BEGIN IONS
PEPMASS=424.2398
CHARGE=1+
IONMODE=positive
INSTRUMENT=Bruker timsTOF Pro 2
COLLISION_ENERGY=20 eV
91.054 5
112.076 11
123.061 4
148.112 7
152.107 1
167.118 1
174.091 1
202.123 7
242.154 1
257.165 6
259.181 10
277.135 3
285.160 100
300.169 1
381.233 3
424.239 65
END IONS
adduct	[M+H]+
formula	C25H30FN3O2
fragments	285.160 C17H21N2O2+, 259.181 C16H23N2O+, 112.076 C6H10NO+
smiles	Cc1cccc(F)c1CNC(=O)N1CCC(C(=O)N(Cc2ccccc2)C2CC2)CC1
